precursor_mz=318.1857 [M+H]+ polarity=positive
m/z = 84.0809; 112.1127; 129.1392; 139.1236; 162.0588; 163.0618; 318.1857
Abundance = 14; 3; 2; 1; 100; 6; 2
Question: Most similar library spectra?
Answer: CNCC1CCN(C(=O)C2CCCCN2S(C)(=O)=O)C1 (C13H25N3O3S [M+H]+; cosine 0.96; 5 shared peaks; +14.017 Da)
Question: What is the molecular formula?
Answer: C14H27N3O3S
Question: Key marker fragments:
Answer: 84.0809 = tetrahydropyridinium (piperidine type)
Question: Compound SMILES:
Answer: CC(N)C1CCCN(C(=O)C2CCCCN2S(C)(=O)=O)C1
Question: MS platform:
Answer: Bruker timsTOF Pro 2
Question: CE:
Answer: 40 eV
Question: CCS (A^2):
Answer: 168.5
